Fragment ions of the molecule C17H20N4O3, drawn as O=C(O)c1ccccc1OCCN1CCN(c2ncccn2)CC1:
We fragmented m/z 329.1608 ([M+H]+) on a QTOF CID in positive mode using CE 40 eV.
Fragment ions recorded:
148.0878  100 [C8H10N3+]; 122.0722  43 [C6H8N3+]; 162.0909  16 [C10H12NO+];
190.0869  8 [C11H12NO2+]; 191.1302  8 [C10H15N4+]; 120.0564  5 [C6H6N3+];
133.0641  4 [C9H9O+]; 161.0831  3 [C8H9N4+]; 79.0301  3 [C4H3N2+];
96.0566  3 [C4H6N3+]; 146.0719  3 [C8H8N3+]; 134.0717  2 [C7H8N3+]
CCS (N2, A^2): 176.3
